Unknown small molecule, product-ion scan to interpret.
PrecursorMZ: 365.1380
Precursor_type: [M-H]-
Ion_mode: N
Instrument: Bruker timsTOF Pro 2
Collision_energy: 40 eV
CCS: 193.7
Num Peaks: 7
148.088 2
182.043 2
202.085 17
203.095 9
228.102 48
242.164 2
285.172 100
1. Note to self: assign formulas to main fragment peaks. 285.172 C16H21N4O-
2. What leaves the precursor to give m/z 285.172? CHClO2
3. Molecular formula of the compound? C17H23ClN4O3
4. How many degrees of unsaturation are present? 8
5. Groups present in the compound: carboxylic acid; amide; aniline nitrogen; pyrrolidine; pyrimidine; aryl chloride
6. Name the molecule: 1-[5-chloro-2-(pyrrolidin-1-yl)pyrimidine-4-amido]-4-methylcyclohexane-1-carboxylic acid
7. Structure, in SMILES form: CC1CCC(NC(=O)c2nc(N3CCCC3)ncc2Cl)(C(=O)O)CC1
